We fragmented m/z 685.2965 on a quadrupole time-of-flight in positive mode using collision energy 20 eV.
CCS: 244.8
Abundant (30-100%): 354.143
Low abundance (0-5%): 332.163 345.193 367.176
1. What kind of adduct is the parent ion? [2M+Na]+
2. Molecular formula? C17H21N3O4
3. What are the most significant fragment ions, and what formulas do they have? 354.143 C17H21N3NaO4+
